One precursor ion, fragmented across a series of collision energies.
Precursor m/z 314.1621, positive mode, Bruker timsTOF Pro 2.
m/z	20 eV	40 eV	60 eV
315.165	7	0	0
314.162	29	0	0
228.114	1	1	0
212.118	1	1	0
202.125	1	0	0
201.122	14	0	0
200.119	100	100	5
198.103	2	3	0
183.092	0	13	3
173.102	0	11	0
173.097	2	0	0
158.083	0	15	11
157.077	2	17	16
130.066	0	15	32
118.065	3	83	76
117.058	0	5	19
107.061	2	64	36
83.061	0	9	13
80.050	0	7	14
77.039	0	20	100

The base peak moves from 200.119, C12H14N3+, at the lowest energy to 77.039, C6H5+, at the highest.
{"adduct": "[M+H]+", "formula": "C16H19N5O2", "smiles": "COCc1noc(C(C)Nc2cnn(-c3ccccc3)c2C)n1", "name": "N-{1-[3-(methoxymethyl)-1,2,4-oxadiazol-5-yl]ethyl}-5-methyl-1-phenyl-1H-pyrazol-4-amine"}
